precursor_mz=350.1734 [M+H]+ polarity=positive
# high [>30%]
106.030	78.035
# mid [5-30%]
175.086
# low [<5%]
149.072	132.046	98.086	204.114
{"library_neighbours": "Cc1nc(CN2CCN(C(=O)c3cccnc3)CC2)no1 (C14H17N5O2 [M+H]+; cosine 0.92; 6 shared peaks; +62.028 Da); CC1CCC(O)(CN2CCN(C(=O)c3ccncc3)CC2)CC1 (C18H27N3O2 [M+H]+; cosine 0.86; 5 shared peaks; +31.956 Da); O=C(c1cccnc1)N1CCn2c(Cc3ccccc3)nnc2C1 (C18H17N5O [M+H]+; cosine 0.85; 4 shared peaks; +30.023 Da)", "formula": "C18H19N7O", "smiles": "O=C(c1cccnc1)N1CCN(Cc2nnnn2-c2ccccc2)CC1", "instrument": "Bruker timsTOF Pro 2", "collision_energy": "60 eV", "ccs": "183.6"}
